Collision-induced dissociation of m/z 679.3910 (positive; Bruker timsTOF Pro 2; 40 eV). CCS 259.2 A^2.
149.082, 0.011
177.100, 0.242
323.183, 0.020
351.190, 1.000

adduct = [2M+Na]+
formula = C17H24N6O
precursor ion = C34H48N12NaO2+
fragments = 351.190 C17H24N6NaO+, 177.100 C8H14N2NaO+
smiles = Cc1cccc(C)c1-n1nnnc1CNC1CCCCC1C(N)=O
